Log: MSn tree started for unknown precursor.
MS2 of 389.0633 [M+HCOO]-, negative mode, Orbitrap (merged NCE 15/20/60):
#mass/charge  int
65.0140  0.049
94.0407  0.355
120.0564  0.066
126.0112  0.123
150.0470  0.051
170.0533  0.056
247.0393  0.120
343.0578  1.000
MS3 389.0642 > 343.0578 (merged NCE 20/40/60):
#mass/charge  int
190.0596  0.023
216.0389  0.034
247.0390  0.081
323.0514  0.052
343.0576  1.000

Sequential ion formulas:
C15H13ClF3N4O3- -(CH2O2)-> C14H11ClF3N4O-
Formula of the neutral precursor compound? C14H12ClF3N4O
Compound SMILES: C1CC(C(F)(F)F)n2ncc(C(=O)Nc3ccc(Cl)cc3)c2N1
